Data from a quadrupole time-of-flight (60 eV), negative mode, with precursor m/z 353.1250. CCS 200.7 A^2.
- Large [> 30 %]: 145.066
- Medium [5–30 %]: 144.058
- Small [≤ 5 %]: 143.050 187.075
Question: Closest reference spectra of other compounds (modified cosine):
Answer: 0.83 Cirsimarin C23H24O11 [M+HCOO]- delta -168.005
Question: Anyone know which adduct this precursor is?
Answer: [M-H]-
Question: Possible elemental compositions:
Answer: C18H18N4O4 (-1.5 ppm), C11H18N10O2S (-3.4 ppm), C17H21F2N2O2P (+4.0 ppm); 80 CHNOPSFCl formulas within 10 ppm
Question: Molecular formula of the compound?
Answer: C18H18N4O4
Question: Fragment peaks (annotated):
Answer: 145.066 C10H9O-
Question: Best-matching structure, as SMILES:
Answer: Cc1cc2occ(C(=O)N3Cc4nnc(C)n4CC3C(=O)O)c2cc1C
